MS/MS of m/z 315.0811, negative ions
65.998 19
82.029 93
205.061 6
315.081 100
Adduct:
[M-H]-
Identify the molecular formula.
C16H16N2O3S
For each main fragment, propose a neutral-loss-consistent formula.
205.061 C10H9N2O3-, 82.029 C4H4NO-, 65.998 C3NO-
Enter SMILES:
Cc1oncc1C(=O)N(CCc1cccs1)Cc1ccoc1
Which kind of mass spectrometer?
Orbitrap ID-X
CE:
merged NCE 20/45/60
